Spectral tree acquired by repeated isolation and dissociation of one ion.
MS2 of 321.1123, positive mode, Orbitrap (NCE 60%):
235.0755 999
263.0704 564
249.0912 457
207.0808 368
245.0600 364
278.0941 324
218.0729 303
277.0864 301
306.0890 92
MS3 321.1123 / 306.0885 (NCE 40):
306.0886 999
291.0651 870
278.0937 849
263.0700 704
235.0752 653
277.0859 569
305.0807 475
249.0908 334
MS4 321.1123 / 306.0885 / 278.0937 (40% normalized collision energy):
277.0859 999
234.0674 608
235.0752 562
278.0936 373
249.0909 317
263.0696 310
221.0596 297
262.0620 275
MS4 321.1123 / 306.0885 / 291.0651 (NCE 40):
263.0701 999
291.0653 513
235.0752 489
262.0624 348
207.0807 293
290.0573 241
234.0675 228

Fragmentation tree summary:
C20H17O4+, minus CH3 gives C19H14O4+, minus CO gives C18H14O3+
C20H17O4+, minus CH3 gives C19H14O4+, minus CH3 gives C18H11O4+
1. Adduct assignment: [M+H-H2O]+
2. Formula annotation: C20H18O5
3. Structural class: Organoheterocyclic compounds / Benzofurans
4. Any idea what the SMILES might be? COc1ccc2oc(C(O)c3c(C)oc4ccc(OC)cc34)cc2c1
